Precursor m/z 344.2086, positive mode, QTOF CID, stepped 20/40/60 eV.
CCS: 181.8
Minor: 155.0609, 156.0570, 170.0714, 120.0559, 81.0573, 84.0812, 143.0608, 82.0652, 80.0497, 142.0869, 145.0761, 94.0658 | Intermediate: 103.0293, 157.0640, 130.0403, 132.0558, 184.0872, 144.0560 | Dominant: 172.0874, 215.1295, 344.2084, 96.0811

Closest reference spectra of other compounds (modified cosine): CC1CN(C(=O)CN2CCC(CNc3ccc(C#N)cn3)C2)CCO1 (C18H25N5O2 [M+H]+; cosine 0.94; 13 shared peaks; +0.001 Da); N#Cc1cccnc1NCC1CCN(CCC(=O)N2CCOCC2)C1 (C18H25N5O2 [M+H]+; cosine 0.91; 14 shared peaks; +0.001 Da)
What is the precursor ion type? [M+H]+
Formula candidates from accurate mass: C9H27FN9O2P (+1.1 ppm), C18H25N5O2 (+1.5 ppm), C15H26FN5O3 (-1.9 ppm), C10H30ClN9S (-5.9 ppm); 29 CHNOPSFCl formulas within 10 ppm
Identify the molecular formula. C18H25N5O2
Fragment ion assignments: 215.1295 C12H15N4+; 172.0874 C10H10N3+; 130.0403 C7H4N3+; 103.0293 C6H3N2+; 96.0811 C6H10N+
Identity: 6-[({1-[3-(morpholin-4-yl)-3-oxopropyl]pyrrolidin-3-yl}methyl)amino]pyridine-3-carbonitrile
Tentative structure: N(CC1CCN(CCC(=O)N2CCOCC2)C1)c1ccc(C#N)cn1
